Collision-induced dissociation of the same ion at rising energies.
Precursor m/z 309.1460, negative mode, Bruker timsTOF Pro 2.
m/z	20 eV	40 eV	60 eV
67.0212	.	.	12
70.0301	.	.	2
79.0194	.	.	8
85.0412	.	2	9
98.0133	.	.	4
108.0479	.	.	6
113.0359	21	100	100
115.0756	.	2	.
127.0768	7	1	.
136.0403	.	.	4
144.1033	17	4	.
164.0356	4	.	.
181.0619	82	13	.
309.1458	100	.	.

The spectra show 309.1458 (C15H21N2O5-) as the strongest signal at low energy, with 113.0359 (C4H5N2O2-) taking its place at high energy.
Q: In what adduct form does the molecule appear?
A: [M-H]-
Q: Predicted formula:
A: C15H22N2O5
Q: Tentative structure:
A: CC(C)CC(CNC(=O)C(C)NC(=O)c1ccco1)C(=O)O
Q: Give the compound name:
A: 2-({2-[(furan-2-yl)formamido]propanamido}methyl)-4-methylpentanoic acid
